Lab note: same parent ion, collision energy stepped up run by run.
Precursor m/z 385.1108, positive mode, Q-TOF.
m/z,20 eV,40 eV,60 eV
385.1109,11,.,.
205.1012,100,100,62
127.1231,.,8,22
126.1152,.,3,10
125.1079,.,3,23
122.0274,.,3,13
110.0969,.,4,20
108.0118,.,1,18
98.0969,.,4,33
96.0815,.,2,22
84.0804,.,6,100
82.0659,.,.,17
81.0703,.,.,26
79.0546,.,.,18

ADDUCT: [M+H]+
FORMULA: C16H21ClN4O3S
SMILES: CS(=O)(=O)NCC1CCCCN1Cc1nc(-c2ccc(Cl)cc2)no1
